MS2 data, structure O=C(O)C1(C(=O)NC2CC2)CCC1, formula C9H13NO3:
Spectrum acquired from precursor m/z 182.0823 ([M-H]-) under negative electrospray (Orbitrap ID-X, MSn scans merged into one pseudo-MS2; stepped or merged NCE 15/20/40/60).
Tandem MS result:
41.9983; 22 <CNO->,
52.0190; 6 <C3H2N->,
54.0346; 6 <C3H4N->,
55.0187; 2 <C3H3O->,
69.0341; 4 <C4H5O->,
81.0344; 6 <C5H5O->,
83.0500; 30 <C5H7O->,
92.0504; 2 <C6H6N->,
98.0608; 26 <C5H8NO->,
110.0610; 64 <C6H8NO->,
111.0814; 12,
120.0816; 3 <C8H10N->,
138.0920; 100 <C8H12NO->,
182.0818; 12 <C9H12NO3->
